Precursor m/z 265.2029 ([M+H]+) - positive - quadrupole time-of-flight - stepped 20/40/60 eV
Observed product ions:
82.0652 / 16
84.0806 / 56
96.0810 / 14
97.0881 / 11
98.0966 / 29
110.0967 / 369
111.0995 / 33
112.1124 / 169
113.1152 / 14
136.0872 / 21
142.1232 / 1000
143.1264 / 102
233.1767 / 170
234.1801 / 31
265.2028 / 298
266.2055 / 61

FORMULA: C14H24N4O
SMILES: CC1(OC)CCCN(Cc2nnc3n2CCCC3)C1
